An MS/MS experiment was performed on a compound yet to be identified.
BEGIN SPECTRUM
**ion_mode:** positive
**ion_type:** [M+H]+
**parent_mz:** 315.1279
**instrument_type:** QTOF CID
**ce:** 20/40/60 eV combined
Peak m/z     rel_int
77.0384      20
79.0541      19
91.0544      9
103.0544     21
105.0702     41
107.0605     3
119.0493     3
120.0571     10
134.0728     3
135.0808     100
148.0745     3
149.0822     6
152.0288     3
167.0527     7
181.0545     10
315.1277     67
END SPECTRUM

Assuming [M+H]+, subtracting the adduct gives 315.1279 - 1.0073 = 314.1206 Da for the neutral.
For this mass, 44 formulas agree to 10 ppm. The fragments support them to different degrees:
C16H18N4OS +1.6 ppm, 100%
C13H19FN4O2S -2.1 ppm, 100%
C15H20ClFN2O2 +2.8 ppm, 93%
C13H16F2N4O3 +5.0 ppm, 96%
Coverage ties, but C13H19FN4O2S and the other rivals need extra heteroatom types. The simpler C16H18N4OS is right (+1.6 ppm; RDBE 10).
What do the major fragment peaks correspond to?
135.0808 C9H11O+, loss of C7H8N4S
105.0702 C8H9+, loss of C8H10N4OS
103.0544 C8H7+, loss of C8H12N4OS
79.0541 C6H7+, loss of C10H12N4OS
77.0384 C6H5+, loss of C10H14N4OS; phenyl
Fragment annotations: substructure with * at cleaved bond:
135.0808 *CCc1ccc(OC)cc1
105.0702 *CCc1ccc(*)cc1
103.0544 *CCc1ccc(*)cc1
79.0541 *c1ccc(*)cc1
The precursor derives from 2-{[2-(4-methoxyphenyl)ethyl]sulfanyl}-5,7-dimethyl-[1,2,4]triazolo[1,5-a]pyrimidine (C16H18N4OS), SMILES COc1ccc(CCSc2nc3nc(C)cc(C)n3n2)cc1.
